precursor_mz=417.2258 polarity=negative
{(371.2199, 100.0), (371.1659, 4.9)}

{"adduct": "[M+HCOO]-", "neutral_mass": "372.2274", "candidate_formulas": "C19H28N6O2 (+0.6 ppm), C15H33FN2O7 (+1.1 ppm), C16H29FN6O3 (-2.5 ppm), C24H33FS (-3.0 ppm), C24H30F2O (+3.0 ppm); 20 CHNOPSFCl formulas within 5 ppm", "formula": "C19H28N6O2", "neutral_losses": "CH2O2 (formic acid from the adduct) to 371.2199", "smiles": "c1(N2CCNCC2)ncc(NC(=O)C2CC(=O)N(C3CCCCC3)C2)cn1", "instrument": "Orbitrap ID-X", "collision_energy": "NCE 15"}
